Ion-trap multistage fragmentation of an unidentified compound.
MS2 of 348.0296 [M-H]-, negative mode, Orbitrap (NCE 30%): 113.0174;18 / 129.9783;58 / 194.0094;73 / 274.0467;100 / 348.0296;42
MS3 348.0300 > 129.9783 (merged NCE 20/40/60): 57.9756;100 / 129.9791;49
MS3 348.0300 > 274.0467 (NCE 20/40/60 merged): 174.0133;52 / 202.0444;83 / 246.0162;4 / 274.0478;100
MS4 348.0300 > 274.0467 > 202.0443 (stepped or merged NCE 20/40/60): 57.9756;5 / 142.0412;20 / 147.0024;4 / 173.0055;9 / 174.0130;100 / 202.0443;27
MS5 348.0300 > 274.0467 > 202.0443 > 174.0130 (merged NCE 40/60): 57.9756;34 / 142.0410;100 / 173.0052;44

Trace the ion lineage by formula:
C15H14N3OS3- -(C11H10N2OS)-> C4H4NS2-
{"formula": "C15H15N3OS3", "smiles": "Cc1csc(SCC(=O)Nc2sc3c(c2C#N)CCCC3)n1"}
